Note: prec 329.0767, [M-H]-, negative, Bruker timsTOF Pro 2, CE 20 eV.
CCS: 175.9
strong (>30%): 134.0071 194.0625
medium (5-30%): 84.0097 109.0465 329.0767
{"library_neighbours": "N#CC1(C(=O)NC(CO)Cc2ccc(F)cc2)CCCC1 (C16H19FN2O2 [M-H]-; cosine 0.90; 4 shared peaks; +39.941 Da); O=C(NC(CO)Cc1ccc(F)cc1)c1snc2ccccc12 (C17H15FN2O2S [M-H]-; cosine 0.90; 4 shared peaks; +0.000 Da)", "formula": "C17H15FN2O2S", "fragments": "194.0625 C10H9FNO2-, 134.0071 C7H4NS-, 84.0097 C3H2NO2-", "smiles": "c1ccc(CC(CO)NC(=O)c2snc3ccccc23)cc1F"}
